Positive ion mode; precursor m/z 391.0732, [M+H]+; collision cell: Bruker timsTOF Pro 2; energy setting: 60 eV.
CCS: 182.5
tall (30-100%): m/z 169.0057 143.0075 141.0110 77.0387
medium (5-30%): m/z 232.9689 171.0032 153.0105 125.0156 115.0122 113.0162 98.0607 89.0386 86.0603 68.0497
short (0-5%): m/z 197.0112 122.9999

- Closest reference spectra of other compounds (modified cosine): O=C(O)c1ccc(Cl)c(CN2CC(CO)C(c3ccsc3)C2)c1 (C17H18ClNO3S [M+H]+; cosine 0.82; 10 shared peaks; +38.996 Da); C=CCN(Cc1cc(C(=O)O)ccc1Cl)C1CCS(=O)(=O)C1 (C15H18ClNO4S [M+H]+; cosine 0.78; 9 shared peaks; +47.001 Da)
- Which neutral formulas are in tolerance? C15H19ClN2O6S (+1.8 ppm), C10H14ClF3N6O5 (-1.8 ppm), C9H18Cl2FN8O2P (+2.0 ppm); 218 CHNOPSFCl formulas within 10 ppm
- Molecular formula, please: C15H19ClN2O6S
- Assigned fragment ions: 232.9689 C8H6ClO4S+; 169.0057 C8H6ClO2+; 125.0156 C7H6Cl+; 98.0607 C5H8NO+; 89.0386 C7H5+; 86.0603 C4H8NO+; 77.0387 C6H5+; 68.0497 C4H6N+
- What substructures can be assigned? carboxylic acid, amide, sulfonamide, benzene ring, morpholine, aryl chloride
- 2D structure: CC(=O)NCC1CN(S(=O)(=O)c2cc(C(=O)O)cc(C)c2Cl)CCO1
